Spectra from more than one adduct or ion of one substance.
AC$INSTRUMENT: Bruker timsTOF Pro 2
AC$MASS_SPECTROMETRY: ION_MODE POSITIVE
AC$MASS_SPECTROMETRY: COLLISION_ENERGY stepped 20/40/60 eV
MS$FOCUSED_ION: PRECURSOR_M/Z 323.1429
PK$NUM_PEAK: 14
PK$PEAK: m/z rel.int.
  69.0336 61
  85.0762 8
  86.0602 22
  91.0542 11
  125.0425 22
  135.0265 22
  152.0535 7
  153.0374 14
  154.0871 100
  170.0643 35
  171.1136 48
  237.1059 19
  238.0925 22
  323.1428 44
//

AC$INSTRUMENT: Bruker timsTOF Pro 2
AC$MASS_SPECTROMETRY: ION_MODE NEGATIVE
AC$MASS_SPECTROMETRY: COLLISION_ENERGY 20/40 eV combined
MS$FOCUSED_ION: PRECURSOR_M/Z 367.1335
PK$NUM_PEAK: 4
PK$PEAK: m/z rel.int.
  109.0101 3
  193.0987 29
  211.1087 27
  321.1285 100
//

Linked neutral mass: 322.1356 from 323.1429 as [M+H]+; 322.1353 from 367.1335 as [M+HCOO]-
1. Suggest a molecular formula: C16H22N2O3S
2. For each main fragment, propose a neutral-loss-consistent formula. from the [M+HCOO]- precursor, 321.1285 C16H21N2O3S-; 211.1087 C10H15N2O3-; 193.0987 C10H13N2O2-; 109.0101 C6H5S-
3. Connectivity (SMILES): c12ccsc1CCOC2CNC(=O)CCCNC(=O)C1CC1
